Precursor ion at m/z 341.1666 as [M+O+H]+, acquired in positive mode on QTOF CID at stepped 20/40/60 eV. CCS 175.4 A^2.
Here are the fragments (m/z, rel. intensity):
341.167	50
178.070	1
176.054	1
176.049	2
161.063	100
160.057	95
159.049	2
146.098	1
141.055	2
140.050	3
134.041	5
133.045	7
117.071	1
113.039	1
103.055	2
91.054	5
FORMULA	C20H21FN2O
SMILES	c1cccc(CC(O)CN(C)Cc2cc(F)cc3cccnc23)c1
